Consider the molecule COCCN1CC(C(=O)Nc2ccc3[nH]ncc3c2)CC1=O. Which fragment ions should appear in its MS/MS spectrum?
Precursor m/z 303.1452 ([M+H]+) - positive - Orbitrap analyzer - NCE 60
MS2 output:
#m/z;INTENSITY
56.049;0.57
58.065;0.21
82.065;0.52
88.075;0.24
110.060;1.00
132.055;0.23
134.071;0.22
146.071;0.33
